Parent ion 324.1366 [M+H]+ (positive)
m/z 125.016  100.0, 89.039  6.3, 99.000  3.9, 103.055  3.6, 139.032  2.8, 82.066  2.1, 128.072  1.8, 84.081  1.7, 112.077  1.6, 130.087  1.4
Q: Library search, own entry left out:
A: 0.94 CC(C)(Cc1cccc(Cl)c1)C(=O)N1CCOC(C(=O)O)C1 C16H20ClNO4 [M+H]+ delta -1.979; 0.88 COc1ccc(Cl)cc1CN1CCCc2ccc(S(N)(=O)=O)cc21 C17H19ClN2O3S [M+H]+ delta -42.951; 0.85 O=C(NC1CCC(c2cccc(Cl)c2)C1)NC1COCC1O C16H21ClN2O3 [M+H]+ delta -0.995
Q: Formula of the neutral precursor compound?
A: C17H22ClNO3
Q: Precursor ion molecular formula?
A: C17H23ClNO3+
Q: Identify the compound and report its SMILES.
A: O=C(O)C1CCN(C(=O)C(C)(C)Cc2cccc(Cl)c2)CC1
Q: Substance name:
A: 1-[3-(3-chlorophenyl)-2,2-dimethylpropanoyl]piperidine-4-carboxylic acid
Q: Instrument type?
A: Bruker timsTOF Pro 2
Q: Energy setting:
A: 60 eV
Q: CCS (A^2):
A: 172.8
